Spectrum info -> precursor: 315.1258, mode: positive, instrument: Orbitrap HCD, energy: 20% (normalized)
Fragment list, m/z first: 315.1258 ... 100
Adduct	[M+H]+
Neutral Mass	314.1186
Formula	C18H19ClN2O
